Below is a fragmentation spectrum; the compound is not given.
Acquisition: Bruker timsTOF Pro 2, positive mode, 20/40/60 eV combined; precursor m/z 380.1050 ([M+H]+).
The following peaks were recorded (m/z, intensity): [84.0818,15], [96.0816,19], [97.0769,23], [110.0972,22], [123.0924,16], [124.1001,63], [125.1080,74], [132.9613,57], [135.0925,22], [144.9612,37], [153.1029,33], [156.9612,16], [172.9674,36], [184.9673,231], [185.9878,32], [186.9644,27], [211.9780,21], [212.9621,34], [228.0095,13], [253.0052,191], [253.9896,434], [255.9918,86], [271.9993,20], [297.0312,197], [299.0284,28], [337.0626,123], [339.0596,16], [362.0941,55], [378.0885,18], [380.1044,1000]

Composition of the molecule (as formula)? C17H19Cl2N5O. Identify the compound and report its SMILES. N12CCCC1CN(C(=O)c1nc(C)n(-c3c(Cl)cccc3Cl)n1)CC2.
